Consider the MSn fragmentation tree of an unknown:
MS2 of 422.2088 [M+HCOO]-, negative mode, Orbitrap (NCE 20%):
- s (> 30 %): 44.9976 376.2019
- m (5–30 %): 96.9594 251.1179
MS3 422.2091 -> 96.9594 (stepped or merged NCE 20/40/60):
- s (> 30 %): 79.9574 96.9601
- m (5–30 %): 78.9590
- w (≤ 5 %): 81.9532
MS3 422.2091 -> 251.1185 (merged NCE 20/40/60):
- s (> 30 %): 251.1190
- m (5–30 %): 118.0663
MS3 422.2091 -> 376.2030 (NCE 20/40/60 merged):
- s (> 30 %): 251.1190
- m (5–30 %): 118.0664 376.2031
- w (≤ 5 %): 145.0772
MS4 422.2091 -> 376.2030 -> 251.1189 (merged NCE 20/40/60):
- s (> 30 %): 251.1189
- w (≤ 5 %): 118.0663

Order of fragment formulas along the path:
C24H28N3O4- -(C8H13NO3)-> C16H15N2O-
C24H28N3O4- -(CH2O2)-> C23H26N3O2- -(C7H11NO)-> C16H15N2O-
1. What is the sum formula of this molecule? C23H27N3O2
2. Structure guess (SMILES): O=C(Nc1ccc2c(c1)CN(C(=O)c1ccccc1)CC2)NC1CCCCC1
